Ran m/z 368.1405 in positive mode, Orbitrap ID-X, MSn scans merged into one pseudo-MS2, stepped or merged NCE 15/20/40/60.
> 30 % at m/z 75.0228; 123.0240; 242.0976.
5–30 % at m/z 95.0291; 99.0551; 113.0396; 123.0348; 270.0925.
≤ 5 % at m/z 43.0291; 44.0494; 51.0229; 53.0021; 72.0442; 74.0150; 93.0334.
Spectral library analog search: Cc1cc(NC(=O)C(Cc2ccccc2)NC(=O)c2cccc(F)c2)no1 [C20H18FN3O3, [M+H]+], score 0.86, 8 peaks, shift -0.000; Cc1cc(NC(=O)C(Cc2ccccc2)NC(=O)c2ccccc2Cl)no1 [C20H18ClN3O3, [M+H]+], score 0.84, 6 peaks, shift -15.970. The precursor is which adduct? [M+H]+. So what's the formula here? C20H18FN3O3. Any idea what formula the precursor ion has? C20H19FN3O3+. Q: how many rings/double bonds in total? 13. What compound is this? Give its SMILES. Cc1cc(NC(=O)C(Cc2ccccc2)NC(=O)c2ccc(F)cc2)no1.
